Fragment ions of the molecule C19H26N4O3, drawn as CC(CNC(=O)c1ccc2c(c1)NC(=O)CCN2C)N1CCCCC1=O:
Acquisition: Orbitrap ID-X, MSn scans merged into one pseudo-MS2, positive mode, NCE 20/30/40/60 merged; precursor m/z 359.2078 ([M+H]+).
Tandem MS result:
tall (over 30%):
133.0761 [C8H9N2+]; 203.0817 [C11H11N2O2+]
medium (5 to 30%):
55.0542 [C4H7+]; 92.0495 [C6H6N+]; 106.0651 [C7H8N+]; 121.0761 [C7H9N2+]; 139.1230 [C8H15N2+]; 140.1070 [C8H14NO+]
